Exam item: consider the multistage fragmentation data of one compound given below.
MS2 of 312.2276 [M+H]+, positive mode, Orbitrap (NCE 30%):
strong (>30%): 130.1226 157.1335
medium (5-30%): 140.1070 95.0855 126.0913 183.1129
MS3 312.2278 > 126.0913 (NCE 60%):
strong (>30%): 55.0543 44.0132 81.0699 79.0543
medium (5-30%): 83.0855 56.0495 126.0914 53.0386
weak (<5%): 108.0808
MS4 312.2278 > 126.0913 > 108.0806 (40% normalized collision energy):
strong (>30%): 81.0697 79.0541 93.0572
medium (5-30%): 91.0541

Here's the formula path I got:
C16H30N3O3+ -(C9H18N2O2)-> C7H12NO+ -(H2O)-> C7H10N+
What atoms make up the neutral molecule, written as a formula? C16H29N3O3
Report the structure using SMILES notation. C1CCCC(NC(=O)NC2CCC(C(=O)NC)CC2)C1CO
